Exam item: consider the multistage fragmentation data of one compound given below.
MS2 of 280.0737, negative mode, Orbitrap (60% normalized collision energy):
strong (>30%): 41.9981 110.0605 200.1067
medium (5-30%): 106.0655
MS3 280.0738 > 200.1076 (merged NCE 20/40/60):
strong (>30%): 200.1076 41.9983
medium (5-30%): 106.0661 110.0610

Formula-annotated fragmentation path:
C14H15ClNO3- -(CHClO2)-> C13H14NO-
1. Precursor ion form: [M+Cl]-
2. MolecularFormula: C14H15NO3
3. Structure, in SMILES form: Cc1ccc(NC(=O)C2CC=CC2)cc1C(=O)O
